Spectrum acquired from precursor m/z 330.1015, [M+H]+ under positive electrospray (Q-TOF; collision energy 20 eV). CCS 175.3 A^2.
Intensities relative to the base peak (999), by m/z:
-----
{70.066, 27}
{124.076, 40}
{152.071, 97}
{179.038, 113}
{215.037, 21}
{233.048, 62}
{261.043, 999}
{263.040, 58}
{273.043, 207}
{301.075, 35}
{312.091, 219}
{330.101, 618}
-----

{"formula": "C17H16ClN3O2", "smiles": "O=C(Nc1ccc(Cl)c2cccnc12)C1CC(=O)N(C2CC2)C1"}
